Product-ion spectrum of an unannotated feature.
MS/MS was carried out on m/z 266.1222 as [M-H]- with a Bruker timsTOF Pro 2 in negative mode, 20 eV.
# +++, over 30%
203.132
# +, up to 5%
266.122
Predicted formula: C14H21NO2S
Structure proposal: CCC(CC)C(=O)Nc1cccc(CS(C)=O)c1
